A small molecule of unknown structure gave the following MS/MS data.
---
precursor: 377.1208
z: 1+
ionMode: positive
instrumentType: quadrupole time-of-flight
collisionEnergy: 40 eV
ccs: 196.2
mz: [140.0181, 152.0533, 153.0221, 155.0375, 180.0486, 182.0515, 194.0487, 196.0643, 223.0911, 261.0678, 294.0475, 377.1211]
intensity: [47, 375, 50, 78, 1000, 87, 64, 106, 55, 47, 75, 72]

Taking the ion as [M+H]+, the neutral mass is 377.1208 - 1.0073 = 376.1135 Da.
My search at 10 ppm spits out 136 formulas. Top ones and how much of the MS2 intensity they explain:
C15H22ClFN4O2S -0.2 ppm, 96%
C14H22FN4O3PS +0.3 ppm, 95%
C13H18F2N6O3S +1.6 ppm, 94%
C15H24N2O5S2 +2.3 ppm, 98%
C18H21ClN4OS +2.8 ppm, 98%
Fragments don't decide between C18H21ClN4OS and C15H24N2O5S2 here. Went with C18H21ClN4OS (+2.8 ppm, RDBE 10).
Consistent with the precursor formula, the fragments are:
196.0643 C9H11ClN3+, loss of C9H11NOS
194.0487 C9H9ClN3+, loss of C9H13NOS
180.0486 C9H10NOS+, loss of C9H12ClN3
155.0375 C7H8ClN2+, loss of C11H14N2OS
153.0221 C7H6ClN2+, loss of C11H16N2OS
152.0533 C8H10NS+, loss of C10H12ClN3O
140.0181 C6H6NOS+, loss of C12H16ClN3
Here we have 1-(3-chloropyridin-2-yl)-4-[2-(cyclopropylmethyl)-4-methyl-1,3-thiazole-5-carbonyl]piperazine, C18H21ClN4OS, whose SMILES is Cc1nc(CC2CC2)sc1C(=O)N1CCN(c2ncccc2Cl)CC1.
